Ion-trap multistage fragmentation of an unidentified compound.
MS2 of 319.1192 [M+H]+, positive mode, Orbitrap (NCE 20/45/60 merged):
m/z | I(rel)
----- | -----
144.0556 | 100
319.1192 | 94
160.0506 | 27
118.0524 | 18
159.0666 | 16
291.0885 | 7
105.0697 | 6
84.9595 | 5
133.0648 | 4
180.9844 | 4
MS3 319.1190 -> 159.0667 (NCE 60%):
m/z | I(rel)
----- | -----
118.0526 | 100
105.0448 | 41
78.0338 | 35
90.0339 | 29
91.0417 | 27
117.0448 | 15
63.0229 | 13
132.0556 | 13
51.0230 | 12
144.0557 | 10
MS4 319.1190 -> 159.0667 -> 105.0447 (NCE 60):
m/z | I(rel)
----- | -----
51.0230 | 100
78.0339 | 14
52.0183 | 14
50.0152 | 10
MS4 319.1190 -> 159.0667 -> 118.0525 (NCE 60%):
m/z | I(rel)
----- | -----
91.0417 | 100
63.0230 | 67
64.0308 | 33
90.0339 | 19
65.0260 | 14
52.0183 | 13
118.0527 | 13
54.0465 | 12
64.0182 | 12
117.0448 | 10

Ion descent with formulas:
C18H15N4O2+ -(C10H8O2)-> C8H7N4+ -(C2H2N2)-> C6H5N2+
C18H15N4O2+ -(C10H8O2)-> C8H7N4+ -(CHN2)-> C7H6N2+
Assigned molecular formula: C18H14N4O2. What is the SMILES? c1ccc2c(c1)OCCC2c1nc(-c2ccc3nc[nH]c3c2)no1.
